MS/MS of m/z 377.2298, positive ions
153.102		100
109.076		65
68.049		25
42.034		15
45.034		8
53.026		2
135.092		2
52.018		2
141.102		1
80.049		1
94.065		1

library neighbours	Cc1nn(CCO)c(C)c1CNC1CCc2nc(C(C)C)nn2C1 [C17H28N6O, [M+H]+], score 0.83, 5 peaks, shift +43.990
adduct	[M+H]+
candidate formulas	C10H30ClFN10O2 (-0.1 ppm), C18H28N6O3 (+0.6 ppm), C13H31F3N6OS (-1.8 ppm), C23H30F2O2 (+3.0 ppm), C12H29N10O2P (+3.4 ppm); 20 CHNOPSFCl formulas within 5 ppm
formula	C18H28N6O3
fragments	153.102 C8H13N2O+, 109.076 C6H9N2+, 68.049 C4H6N+, 45.034 C2H5O+, 42.034 C2H4N+
smiles	Cc1nn(CCO)c(C)c1CNC1CCN(c2cc(=O)n(C)c(=O)n2C)C1
instrument	Orbitrap ID-X, MSn scans merged into one pseudo-MS2
collision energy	merged NCE 15/20/40/60
